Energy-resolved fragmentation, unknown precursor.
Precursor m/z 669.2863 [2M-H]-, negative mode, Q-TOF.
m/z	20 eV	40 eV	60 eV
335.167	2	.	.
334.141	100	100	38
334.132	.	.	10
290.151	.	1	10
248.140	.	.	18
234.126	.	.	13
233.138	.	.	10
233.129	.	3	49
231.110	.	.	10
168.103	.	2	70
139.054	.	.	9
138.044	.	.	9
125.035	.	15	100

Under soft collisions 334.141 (C16H20N3O5-) leads; under hard collisions 125.035 (C5H5N2O2-) leads.
{"fragments": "334.141 C16H20N3O5-, 290.151 C15H20N3O3-, 248.140 C13H18N3O2-, 234.126 C12H16N3O2-, 168.103 C9H14NO2-, 125.035 C5H5N2O2-", "formula": "C16H21N3O5", "smiles": "c1(=O)ccn(CC(=O)N2C(C(=O)O)CC3CCCCC32)c(=O)n1C"}
